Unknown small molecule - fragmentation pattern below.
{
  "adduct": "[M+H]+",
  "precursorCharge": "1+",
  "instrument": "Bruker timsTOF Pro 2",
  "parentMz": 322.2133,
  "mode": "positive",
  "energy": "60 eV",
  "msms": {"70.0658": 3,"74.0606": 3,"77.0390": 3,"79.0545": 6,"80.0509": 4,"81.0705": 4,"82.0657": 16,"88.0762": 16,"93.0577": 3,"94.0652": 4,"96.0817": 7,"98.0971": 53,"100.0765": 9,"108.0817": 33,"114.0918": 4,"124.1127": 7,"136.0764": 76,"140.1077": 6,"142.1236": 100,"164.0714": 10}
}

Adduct [M+H]+ -> M = 322.2133 - 1.0073 = 321.2060 Da
14 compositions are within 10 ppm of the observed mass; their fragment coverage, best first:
C17H27N3O3 +2.4 ppm, 99%
C10H24FN9O2 +7.2 ppm, 76%
C12H25F2N7O -8.8 ppm, 76%
C10H27N9OS +0.3 ppm, 75%
Fragment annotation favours C17H27N3O3, with a +2.4 ppm error and RDBE of 6.
Diagnostic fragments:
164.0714 C9H10NO2+, loss of C8H18N2O
142.1236 C8H16NO+, loss of C9H12N2O2
136.0764 C8H10NO+, loss of C9H18N2O2
108.0817 C7H10N+, loss of C10H18N2O3
100.0765 C5H10NO+, loss of C12H18N2O2
98.0971 C6H12N+, loss of C11H16N2O3
96.0817 C6H10N+, loss of C11H18N2O3
88.0762 C4H10NO+, loss of C13H18N2O2
82.0657 C5H8N+, loss of C12H20N2O3
Rough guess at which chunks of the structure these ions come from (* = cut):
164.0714 *C(=O)c1oc(CC2CC2)nc1C
142.1236 *CC1CCN(CCO)CC1
136.0764 *c1oc(CC2CC2)nc1C
82.0657 *C1CCN(*)CC1
Answer: C17H27N3O3, Cc1nc(CC2CC2)oc1C(=O)NCC1CCN(CCO)CC1
Some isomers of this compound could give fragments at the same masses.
